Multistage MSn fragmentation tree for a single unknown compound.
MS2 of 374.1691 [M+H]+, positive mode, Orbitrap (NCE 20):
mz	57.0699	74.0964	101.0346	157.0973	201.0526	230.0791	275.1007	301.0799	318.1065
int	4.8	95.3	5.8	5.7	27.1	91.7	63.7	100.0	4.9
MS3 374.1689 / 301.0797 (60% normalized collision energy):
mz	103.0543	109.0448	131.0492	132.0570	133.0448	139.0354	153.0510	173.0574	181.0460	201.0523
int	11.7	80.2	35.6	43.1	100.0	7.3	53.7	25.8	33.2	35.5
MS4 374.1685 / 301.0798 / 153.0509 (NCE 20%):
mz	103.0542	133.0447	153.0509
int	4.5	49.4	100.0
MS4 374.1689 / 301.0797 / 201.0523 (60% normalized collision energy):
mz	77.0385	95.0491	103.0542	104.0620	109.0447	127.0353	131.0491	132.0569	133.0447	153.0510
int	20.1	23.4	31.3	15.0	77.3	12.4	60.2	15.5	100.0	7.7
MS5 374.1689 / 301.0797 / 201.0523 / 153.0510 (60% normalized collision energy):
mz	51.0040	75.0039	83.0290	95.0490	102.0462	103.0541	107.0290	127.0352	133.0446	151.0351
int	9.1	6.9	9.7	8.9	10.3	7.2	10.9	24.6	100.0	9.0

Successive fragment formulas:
C17H23F3N3O3+, minus C4H11N gives C13H12F3N2O3+, minus C4H5FN2O3 gives C9H7F2+
C17H23F3N3O3+, minus C4H11N gives C13H12F3N2O3+, minus C3H4N2O2 gives C10H8F3O+, minus CHFO gives C9H7F2+
FORMULA	C17H22F3N3O3
SMILES	CC(C)(C)NC(=O)NC(=O)CNC1Cc2ccccc2OC1C(F)(F)F
